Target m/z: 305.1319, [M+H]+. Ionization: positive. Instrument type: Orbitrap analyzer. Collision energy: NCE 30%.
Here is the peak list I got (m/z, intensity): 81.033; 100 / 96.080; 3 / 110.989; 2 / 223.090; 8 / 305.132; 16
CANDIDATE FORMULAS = C7H22FN6O2PS (-0.1 ppm), C16H20N2O2S (+0.2 ppm), C14H14F2N6 (-0.6 ppm); 21 CHNOPSFCl formulas within 5 ppm
FORMULA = C16H20N2O2S
SMILES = O=C(NCC1CCN(Cc2ccco2)CC1)c1cccs1
